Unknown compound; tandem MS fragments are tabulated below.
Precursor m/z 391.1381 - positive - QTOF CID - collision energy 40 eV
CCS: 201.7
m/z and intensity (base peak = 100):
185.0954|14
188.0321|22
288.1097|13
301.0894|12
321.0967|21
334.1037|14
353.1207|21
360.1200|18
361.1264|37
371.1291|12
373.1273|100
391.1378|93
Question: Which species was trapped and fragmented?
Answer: [M+H]+
Question: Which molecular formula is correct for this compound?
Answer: C19H17F3N4O2
Question: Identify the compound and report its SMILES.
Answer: Cc1ncc(C(F)(F)F)cc1C(=O)Nc1ccc2[nH]c(C3CCCO3)nc2c1
Question: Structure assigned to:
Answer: 2-methyl-N-[2-(oxolan-2-yl)-1H-1,3-benzodiazol-5-yl]-5-(trifluoromethyl)pyridine-3-carboxamide
